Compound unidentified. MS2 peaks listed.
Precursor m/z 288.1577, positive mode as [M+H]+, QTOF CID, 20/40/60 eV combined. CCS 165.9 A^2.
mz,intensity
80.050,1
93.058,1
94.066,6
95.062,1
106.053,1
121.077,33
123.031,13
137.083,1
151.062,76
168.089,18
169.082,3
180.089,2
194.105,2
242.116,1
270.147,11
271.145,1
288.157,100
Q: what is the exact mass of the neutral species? 287.1495. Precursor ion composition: C13H18N7O+. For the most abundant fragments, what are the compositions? 270.147 C13H16N7+, 168.089 C6H10N5O+, 151.062 C6H7N4O+, 123.031 C4H3N4O+, 121.077 C7H9N2+, 94.066 C6H8N+. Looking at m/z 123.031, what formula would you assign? C4H3N4O+. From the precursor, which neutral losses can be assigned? H2O (water) to 270.147. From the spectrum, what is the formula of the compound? C13H17N7O. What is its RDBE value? 9. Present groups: amide; aniline nitrogen; pyrazole. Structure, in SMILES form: O=C(c1nc2n(n1)CCCN2)N1CCCc2n[nH]cc2C1.
